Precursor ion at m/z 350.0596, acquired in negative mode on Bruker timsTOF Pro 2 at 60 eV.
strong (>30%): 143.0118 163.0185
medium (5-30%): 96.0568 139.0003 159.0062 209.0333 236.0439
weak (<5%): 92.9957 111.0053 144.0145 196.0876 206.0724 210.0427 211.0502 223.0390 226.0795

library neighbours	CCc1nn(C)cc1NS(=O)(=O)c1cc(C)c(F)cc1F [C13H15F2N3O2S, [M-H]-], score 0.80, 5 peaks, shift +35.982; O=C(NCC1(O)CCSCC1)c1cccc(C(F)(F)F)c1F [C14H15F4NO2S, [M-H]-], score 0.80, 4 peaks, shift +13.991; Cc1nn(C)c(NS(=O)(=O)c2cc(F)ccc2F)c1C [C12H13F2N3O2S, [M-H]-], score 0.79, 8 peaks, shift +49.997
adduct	[M-H]-
formula	C13H13F4N3O2S
fragments	143.0118 C7H2F3-, 96.0568 C4H6N3-
smiles	n1cc(C)c(NS(=O)(=O)c2ccc(C(F)(F)F)cc2F)n1CC
name	N-(1-ethyl-4-methyl-1H-pyrazol-5-yl)-2-fluoro-4-(trifluoromethyl)benzene-1-sulfonamide
